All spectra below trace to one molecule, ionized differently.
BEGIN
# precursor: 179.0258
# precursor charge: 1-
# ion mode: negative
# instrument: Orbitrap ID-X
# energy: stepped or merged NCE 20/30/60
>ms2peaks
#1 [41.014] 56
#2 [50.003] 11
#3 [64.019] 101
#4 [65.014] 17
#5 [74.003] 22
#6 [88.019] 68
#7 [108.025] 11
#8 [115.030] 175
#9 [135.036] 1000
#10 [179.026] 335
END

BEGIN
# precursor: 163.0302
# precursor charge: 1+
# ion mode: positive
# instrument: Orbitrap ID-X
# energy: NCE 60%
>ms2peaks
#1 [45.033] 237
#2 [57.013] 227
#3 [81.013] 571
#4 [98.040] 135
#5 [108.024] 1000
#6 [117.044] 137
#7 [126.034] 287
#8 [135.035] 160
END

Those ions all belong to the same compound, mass 180.0331 from 179.0258 as [M-H]-; 180.0335 from 163.0302 as [M+H-H2O]+.
1. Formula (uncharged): C8H5FN2O2
2. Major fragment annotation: from the [M-H]- precursor, 135.036 C7H4FN2-, 115.030 C7H3N2-
3. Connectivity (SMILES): O=C(O)c1cc(F)cc2[nH]cnc12
